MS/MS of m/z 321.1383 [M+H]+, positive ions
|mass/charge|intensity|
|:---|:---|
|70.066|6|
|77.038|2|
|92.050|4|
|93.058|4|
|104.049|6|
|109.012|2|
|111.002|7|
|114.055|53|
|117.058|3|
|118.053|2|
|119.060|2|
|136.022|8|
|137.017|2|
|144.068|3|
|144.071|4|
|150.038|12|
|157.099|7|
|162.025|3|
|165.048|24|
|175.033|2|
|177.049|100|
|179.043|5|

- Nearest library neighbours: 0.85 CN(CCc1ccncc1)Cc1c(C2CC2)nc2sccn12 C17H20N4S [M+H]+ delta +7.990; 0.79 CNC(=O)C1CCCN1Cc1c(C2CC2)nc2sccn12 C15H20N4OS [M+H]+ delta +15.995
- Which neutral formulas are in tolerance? C15H17F5N2 (-0.5 ppm), C15H20N4O2S (+1.0 ppm), C8H20F3N6O2P (-8.5 ppm); 48 CHNOPSFCl formulas within 10 ppm
- What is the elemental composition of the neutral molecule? C15H20N4O2S
- What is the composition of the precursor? C15H21N4O2S+
- Connectivity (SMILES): CN(CCN1CCOC1=O)Cc1c(C2CC2)nc2sccn12
- Which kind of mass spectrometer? Bruker timsTOF Pro 2
- Which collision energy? 40 eV
- CCS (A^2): 166.9
